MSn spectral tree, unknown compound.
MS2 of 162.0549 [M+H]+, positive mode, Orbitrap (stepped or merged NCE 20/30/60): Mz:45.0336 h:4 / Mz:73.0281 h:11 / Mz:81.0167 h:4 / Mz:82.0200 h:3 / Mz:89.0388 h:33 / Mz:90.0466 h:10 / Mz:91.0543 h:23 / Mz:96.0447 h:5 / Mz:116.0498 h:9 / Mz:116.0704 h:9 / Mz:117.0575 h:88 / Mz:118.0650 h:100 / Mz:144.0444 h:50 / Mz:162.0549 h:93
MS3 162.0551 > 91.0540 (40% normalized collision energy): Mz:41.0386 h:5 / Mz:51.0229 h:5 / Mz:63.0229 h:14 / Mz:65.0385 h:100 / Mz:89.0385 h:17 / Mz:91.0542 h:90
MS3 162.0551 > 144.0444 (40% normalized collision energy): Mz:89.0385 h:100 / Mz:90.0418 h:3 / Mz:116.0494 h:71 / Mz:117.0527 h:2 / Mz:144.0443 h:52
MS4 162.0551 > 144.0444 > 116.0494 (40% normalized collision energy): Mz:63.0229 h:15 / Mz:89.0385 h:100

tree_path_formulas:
C9H8NO2+ -(H2O)-> C9H6NO+ -(CO)-> C8H6N+
Q: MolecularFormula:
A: C9H7NO2
Q: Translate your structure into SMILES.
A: O=C(O)c1ccn2ccccc12
Q: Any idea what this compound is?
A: Indolizine-1-carboxylic acid
